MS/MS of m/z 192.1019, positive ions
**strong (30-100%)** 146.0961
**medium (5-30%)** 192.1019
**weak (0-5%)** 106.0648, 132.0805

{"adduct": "[M+H]+", "candidate_formulas": "C11H13NO2 (0.0 ppm), C6H14ClN5 (+4.5 ppm)", "formula": "C11H13NO2", "smiles": "O=C(O)C1CCCN1c1ccccc1", "instrument": "Orbitrap ID-X", "collision_energy": "NCE 30%"}
